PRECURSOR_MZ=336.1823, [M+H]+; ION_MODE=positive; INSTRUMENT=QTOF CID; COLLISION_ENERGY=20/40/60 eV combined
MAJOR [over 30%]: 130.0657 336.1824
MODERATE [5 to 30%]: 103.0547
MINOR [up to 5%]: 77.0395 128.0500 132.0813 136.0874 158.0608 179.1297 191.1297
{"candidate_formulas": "C19H21N5O (+1.2 ppm), C13H26ClN5O3 (+7.8 ppm), C16H25N5OS (-8.8 ppm), C11H22FN7O4 (+9.8 ppm); 29 CHNOPSFCl formulas within 10 ppm", "formula": "C19H21N5O", "rdbe": "12", "groups": "amide; benzene ring; indole", "name": "2-(1H-indol-1-yl)-1-[4-(pyridazin-3-yl)-1,4-diazepan-1-yl]ethan-1-one", "smiles": "O=C(Cn1ccc2ccccc21)N1CCCN(c2cccnn2)CC1"}
